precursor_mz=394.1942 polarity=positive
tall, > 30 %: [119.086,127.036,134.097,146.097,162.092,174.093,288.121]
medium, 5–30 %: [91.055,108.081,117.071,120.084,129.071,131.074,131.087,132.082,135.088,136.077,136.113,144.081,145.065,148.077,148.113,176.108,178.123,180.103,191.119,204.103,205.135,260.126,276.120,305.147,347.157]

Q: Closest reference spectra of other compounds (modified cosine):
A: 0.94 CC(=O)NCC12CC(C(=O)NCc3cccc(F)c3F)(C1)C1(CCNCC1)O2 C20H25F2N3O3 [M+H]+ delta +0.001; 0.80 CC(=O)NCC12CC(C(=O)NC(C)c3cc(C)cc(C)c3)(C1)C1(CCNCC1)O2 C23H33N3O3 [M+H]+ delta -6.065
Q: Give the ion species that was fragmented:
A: [M+H]+
Q: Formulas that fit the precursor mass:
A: C20H25F2N3O3 (+1.3 ppm), C12H29F2N5O5S (+3.0 ppm), C26H23N3O (+7.1 ppm), C13H30F2N3O6P (+7.4 ppm); 80 CHNOPSFCl formulas within 10 ppm
Q: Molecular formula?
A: C20H25F2N3O3
Q: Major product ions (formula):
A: 347.157 C19H21F2N2O2+, 305.147 C17H19F2N2O+, 288.121 C17H16F2NO+, 276.120 C16H16F2NO+, 131.074 C9H9N+, 127.036 C7H5F2+, 108.081 C7H10N+, 91.055 C7H7+
Q: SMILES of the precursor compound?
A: CC(=O)NCC12CC(C(=O)NCc3cc(F)cc(F)c3)(C1)C1(CCNCC1)O2
Q: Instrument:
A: Bruker timsTOF Pro 2
Q: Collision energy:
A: 40 eV
Q: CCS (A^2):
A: 196.1
